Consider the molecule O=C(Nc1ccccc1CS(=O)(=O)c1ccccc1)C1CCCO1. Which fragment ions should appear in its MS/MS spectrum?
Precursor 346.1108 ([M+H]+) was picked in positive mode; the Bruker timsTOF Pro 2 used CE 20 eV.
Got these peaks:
71.0494 40 C4H7O+
106.0660 81 C7H8N+
175.1125 4
176.1081 3 C11H14NO+
204.1025 100 C12H14NO2+
248.0742 60 C13H14NO2S+
250.0725 5
318.1161 5 C17H20NO3S+
346.1103 11 C18H20NO4S+
